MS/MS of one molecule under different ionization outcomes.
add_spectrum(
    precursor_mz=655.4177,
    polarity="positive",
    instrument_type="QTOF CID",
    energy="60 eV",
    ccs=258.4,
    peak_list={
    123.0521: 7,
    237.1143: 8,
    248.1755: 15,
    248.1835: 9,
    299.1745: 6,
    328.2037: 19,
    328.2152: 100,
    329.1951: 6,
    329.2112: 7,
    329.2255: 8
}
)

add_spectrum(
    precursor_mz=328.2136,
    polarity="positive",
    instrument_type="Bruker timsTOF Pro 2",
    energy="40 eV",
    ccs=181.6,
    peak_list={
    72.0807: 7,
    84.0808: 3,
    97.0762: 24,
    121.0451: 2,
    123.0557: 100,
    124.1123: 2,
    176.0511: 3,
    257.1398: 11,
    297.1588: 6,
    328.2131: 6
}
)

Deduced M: 327.2052 from 655.4177 as [2M+H]+, 327.2063 from 328.2136 as [M+H]+.
Chemical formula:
C18H25N5O
What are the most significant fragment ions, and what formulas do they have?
from the [2M+H]+ precursor, 328.2152 C18H26N5O+; 237.1143 C14H13N4+
Top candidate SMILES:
CCN1CCN(c2cccc(NC(=O)c3cnn(C)c3C)c2)CC1
